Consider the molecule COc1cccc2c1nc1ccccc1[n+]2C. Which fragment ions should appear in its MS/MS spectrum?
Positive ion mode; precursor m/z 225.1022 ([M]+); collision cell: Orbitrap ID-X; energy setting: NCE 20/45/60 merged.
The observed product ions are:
180.0684=115 / 181.0762=567 / 182.0840=387 / 195.0919=42 / 196.0996=78 /
209.0712=90 / 210.0790=828 / 225.1024=999
